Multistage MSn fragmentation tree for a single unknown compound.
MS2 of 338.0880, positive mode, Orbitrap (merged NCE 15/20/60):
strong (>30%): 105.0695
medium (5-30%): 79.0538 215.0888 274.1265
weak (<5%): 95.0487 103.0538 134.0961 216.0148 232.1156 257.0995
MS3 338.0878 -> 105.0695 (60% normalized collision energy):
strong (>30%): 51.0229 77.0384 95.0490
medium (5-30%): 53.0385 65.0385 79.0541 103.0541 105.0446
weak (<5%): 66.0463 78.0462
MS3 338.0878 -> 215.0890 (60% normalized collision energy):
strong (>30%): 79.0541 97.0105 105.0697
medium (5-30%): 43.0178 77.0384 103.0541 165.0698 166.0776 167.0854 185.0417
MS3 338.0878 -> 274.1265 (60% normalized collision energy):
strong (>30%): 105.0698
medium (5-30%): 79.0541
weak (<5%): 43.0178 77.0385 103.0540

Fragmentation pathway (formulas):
C16H20NO3S2+ -(C8H11NO3S2)-> C8H9+
1. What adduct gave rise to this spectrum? [M+H]+
2. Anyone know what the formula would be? C16H19NO3S2
3. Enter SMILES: S(=O)(=O)(Cc1cccc(C)c1)NCCc1ccc(C(C)=O)s1
